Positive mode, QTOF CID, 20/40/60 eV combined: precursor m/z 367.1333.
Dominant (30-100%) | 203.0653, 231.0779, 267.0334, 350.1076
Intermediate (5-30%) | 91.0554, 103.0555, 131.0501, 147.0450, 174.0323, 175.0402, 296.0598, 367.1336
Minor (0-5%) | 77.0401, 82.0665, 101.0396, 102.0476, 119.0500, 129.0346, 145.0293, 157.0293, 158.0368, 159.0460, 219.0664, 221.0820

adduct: [M+H]+
neutral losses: H3N (ammonia) to 350.1076
formula: C17H22N2O5S
smiles: CCOC(=O)c1oc2ccc(S(=O)(=O)N3CCCC(N)C3)cc2c1C
